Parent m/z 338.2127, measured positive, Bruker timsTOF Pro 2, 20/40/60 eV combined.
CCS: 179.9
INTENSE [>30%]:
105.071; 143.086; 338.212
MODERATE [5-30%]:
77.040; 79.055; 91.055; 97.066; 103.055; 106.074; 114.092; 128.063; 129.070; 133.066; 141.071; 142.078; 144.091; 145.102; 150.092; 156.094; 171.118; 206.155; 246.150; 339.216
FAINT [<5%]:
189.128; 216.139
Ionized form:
[M+H]+
Which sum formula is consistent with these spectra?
C22H27NO2
Functional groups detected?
amide, benzene ring
Give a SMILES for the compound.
Cc1ccccc1C1(CNC(=O)CCc2ccccc2)CCOCC1
